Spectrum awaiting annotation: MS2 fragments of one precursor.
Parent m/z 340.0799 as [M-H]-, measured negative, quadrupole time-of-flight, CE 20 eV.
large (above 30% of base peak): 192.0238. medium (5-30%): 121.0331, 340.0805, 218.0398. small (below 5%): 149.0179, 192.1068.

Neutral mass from [M-H]-: 340.0799 + 1.0073 = 341.0872 Da.
Of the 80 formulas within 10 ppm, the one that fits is C14H19N3O3S2 (+1.2 ppm, RDBE 7).
Explained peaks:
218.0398 C10H8N3OS-, loss of C4H10O2S
192.0238 C8H6N3OS-, loss of C6H12O2S
149.0179 C7H5N2S-, loss of C7H13NO3S
121.0331 C4H9O2S-, loss of C10H9N3OS
Proposed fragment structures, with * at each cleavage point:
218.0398 *CCNC(=O)c1cc(-c2cccs2)n[nH]1
192.0238 *NC(=O)c1cc(-c2cccs2)n[nH]1
149.0179 *c1cc(-c2cccs2)n[nH]1
121.0331 *S(=O)(=O)C(C)(C)C
The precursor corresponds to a C14H19N3O3S2 species with structure CC(C)(C)S(=O)(=O)CCNC(=O)c1cc(-c2cccs2)n[nH]1.
